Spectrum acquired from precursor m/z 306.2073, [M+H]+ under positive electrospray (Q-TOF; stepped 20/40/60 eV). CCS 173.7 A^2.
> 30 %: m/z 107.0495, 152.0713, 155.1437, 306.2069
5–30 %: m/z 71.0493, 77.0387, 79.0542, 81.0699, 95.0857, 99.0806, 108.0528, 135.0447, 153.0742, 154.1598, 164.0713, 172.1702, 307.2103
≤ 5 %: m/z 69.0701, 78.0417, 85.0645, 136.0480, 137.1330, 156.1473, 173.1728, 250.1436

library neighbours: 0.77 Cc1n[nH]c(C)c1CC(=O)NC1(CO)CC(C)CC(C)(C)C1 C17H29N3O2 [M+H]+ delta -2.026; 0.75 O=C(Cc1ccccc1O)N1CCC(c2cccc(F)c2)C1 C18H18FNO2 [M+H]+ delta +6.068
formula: C18H27NO3
precursor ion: C18H28NO3+
groups: amide, phenol, benzene ring
smiles: c1cccc(CC(=O)NCC2CCCOC2C(C)(C)C)c1O
